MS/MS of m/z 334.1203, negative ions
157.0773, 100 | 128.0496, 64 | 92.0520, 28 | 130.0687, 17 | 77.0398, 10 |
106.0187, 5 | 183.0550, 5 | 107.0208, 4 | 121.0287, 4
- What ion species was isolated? [M-H]-
- neutral_monoisotopic_mass: 335.1270
- Formulas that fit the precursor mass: C14H20F3N3OS (-1.0 ppm), C19H17N3O3 (+1.7 ppm), C15H21F3NO2P (+4.1 ppm), C11H24ClF2N3O2S (+8.9 ppm), C14H15F2N7O (-9.1 ppm); 58 CHNOPSFCl formulas within 10 ppm
- Which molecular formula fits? C19H17N3O3
- Connectivity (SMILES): O=C(Cc1cnn(-c2ccccc2)c1)NCc1ccc(C(=O)O)cc1
- What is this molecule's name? 4-{[2-(1-phenyl-1H-pyrazol-4-yl)acetamido]methyl}benzoic acid
- Which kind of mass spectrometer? Bruker timsTOF Pro 2
- Which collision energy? 60 eV
- Collision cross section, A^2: 179.9
